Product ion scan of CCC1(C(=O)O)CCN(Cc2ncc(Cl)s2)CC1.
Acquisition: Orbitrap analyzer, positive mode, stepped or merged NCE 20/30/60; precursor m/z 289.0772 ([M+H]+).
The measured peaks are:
55.0542	31	C4H7+
70.0650	82	C4H8N+
112.1120	50	C7H14N+
124.1120	293	C8H14N+
142.1226	85	C8H16NO+
170.1178	999	C9H16NO2+
271.0669	94	C12H16ClN2OS+
289.0774	144	C12H18ClN2O2S+
